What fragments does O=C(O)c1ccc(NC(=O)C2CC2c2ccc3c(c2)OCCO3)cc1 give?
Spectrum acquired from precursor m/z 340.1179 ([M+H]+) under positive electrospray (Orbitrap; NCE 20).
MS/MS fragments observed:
(120.044, 60)[C7H6NO+]  (175.075, 256)[C11H11O2+]  (177.091, 58)[C11H13O2+]  (203.070, 999)[C12H11O3+]  (204.066, 84)[C11H10NO3+]  (322.109, 42)[C19H16NO4+]  (340.118, 194)[C19H18NO5+]
